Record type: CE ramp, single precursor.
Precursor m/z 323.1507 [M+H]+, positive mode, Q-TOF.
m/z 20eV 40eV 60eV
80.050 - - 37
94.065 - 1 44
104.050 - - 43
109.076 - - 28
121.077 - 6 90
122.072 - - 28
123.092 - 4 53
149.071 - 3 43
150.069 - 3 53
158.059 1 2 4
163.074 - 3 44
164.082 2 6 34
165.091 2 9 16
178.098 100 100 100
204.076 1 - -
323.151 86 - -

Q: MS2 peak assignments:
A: 178.098 C9H12N3O+; 164.082 C8H10N3O+; 150.069 C7H8N3O+; 149.071 C8H9N2O+; 123.092 C7H11N2+; 122.072 C6H8N3+; 121.077 C7H9N2+; 109.076 C6H9N2+
Q: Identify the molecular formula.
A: C18H18N4O2
Q: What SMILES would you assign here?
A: Cn1nc2c(cc1=O)CN(Cc1cc(-c3ccccc3)no1)CC2
